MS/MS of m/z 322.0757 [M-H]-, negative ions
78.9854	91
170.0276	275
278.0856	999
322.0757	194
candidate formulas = C12H19Cl2F4N (-0.3 ppm), C15H17NO5S (+0.7 ppm), C14H15FN3O3P (-1.6 ppm), C17H14N3O2P (+1.9 ppm); 32 CHNOPSFCl formulas within 5 ppm
formula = C15H17NO5S
precursor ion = C15H16NO5S-
neutral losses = CO2 (carbon dioxide) to 278.0856
smiles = CS(=O)(=O)c1cc(NC(=O)CC2C=CCC2)cc(C(=O)O)c1
instrument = Orbitrap ID-X
collision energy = NCE 20
